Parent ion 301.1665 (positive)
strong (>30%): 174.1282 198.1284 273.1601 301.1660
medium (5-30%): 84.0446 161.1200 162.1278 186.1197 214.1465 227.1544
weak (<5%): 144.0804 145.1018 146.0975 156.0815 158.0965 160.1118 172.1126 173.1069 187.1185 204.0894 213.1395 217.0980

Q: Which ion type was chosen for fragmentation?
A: [M+H]+
Q: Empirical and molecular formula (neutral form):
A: C16H20N4O2
Q: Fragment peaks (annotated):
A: 174.1282 C12H16N+, 162.1278 C11H16N+, 161.1200 C11H15N+
Q: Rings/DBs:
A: 9
Q: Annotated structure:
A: CC1CCCN(Cc2cn(CC(=O)O)nn2)c2ccccc21
Q: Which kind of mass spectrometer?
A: Bruker timsTOF Pro 2
Q: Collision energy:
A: 20 eV
Q: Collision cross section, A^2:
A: 171.6
